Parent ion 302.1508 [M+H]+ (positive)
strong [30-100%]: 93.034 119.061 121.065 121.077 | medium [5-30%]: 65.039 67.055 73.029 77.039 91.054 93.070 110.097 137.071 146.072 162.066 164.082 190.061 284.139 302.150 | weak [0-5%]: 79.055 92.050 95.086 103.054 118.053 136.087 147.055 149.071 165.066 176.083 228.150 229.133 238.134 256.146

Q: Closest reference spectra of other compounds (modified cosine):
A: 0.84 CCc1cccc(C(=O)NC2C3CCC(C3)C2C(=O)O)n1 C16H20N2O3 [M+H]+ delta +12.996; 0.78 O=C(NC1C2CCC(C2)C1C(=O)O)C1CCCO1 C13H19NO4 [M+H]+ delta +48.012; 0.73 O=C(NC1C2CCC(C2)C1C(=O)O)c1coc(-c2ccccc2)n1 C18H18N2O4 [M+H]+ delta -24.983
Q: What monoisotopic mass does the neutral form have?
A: 301.1426
Q: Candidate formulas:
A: C8H21ClFN7O2 (+2.0 ppm), C16H19N3O3 (+2.9 ppm), C11H25F2N3S2 (-7.5 ppm), C13H23N3O3S (-8.3 ppm), C11H17F2N7O (-9.1 ppm); 30 CHNOPSFCl formulas within 10 ppm
Q: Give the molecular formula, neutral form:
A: C16H19N3O3
Q: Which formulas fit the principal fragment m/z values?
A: 190.061 C9H8N3O2+, 164.082 C8H10N3O+, 121.077 C7H9N2+, 121.065 C8H9O+, 119.061 C7H7N2+, 93.070 C7H9+, 93.034 C6H5O+, 91.054 C7H7+
Q: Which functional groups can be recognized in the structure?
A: carboxylic acid, amide, pyrimidine
Q: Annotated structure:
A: O=C(NC1C2CCC(C2)C1C(=O)O)c1ccnc(C2CC2)n1
Q: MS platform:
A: Bruker timsTOF Pro 2
Q: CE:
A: 40 eV
Q: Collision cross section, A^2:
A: 174.4
